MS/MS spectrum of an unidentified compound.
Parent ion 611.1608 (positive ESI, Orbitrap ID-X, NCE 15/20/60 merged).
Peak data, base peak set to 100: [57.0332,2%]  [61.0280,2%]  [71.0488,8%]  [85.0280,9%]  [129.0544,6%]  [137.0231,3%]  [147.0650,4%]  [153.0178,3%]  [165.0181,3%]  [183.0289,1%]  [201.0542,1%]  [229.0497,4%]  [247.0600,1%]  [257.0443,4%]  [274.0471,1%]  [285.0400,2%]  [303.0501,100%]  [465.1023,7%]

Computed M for [M+H]+: 611.1608 - 1.0073 = 610.1535
The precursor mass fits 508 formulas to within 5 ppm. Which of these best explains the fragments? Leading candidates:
C27H21F3N8O6 -0.2 ppm, 100%
C23H26F4N4O11 +0.2 ppm, 100%
C27H30O16 +0.2 ppm, 99%
Candidate C27H30O16 preferred (+0.2 ppm, RDBE 13); candidates such as C27H21F3N8O6 achieve the same coverage only with more heteroatom kinds.
Key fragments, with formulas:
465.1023 C21H21O12+, loss of an anhydro-deoxyhexose (C6H10O4)
303.0501 C15H11O7+, loss of C12H20O9
129.0544 C6H9O3+, loss of C21H22O13
85.0280 C4H5O2+, loss of C23H26O14
71.0488 C4H7O+, loss of C23H24O15
Structural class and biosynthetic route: Shikimates and Phenylpropanoids / Flavonoids / Flavonols
Answer: C27H30O16, C1(O)C(O)C(COC2OC(C)C(O)C(O)C2O)OC(Oc2c(-c3ccc(O)c(O)c3)oc3cc(O)cc(O)c3c2=O)C1O
